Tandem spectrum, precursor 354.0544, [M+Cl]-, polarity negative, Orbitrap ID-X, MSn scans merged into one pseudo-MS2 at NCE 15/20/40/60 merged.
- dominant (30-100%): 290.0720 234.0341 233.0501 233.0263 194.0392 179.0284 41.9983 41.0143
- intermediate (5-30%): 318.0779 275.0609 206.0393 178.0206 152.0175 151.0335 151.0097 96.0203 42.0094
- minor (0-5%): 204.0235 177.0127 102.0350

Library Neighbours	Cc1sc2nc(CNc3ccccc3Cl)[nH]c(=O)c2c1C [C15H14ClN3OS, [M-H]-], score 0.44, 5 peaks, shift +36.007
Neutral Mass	319.0851
Formula	C12H13N7O2S
Precursor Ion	C12H13ClN7O2S-
Fragments	234.0341 C10H8N3O2S-, 41.9983 CNO-, 41.0143 CHN2-
Diagnostic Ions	41.9983 = cyanate
Smiles	Cc1noc(CNC(=O)c2c(-n3cnnn3)sc(C)c2C)n1
